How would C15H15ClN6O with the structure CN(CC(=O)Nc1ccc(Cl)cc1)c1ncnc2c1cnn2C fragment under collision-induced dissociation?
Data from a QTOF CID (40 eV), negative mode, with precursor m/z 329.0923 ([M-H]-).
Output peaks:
90.0102 -> 0.16 | 126.0118 -> 0.19 [C6H5ClN-] | 132.0446 -> 0.22 [C8H6NO-] | 133.0521 -> 0.31 [C6H5N4-] | 162.0783 -> 0.29 [C7H8N5-] | 174.0784 -> 0.15 [C8H8N5-] | 176.0942 -> 0.25 [C8H10N5-] | 187.0503 -> 1.00
CCS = 179.2
